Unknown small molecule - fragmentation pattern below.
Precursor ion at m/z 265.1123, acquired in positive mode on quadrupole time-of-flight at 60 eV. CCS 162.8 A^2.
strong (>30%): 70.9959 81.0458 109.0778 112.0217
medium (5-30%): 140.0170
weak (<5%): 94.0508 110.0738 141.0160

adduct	[M+H]+
formula	C12H16N4OS
smiles	CCn1ccnc1CNC(=O)c1sc(C)nc1C
